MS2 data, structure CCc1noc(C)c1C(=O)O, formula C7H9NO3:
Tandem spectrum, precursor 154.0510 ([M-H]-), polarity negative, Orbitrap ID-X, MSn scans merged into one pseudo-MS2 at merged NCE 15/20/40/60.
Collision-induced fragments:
|MZ|abundance %|label|
|-----|-----|-----|
|110.0609|100|C6H8NO-|
|82.0295|49|C4H4NO-|
|92.0504|41|C6H6N-|
|65.9980|23|C3NO-|
|154.0507|23|C7H8NO3-|
|81.0218|21|C4H3NO-|
|55.0185|10||
|40.0189|6||
|41.0030|5||
|66.0347|4|C4H4N-|
|83.0500|3||
|108.0453|2|C6H6NO-|
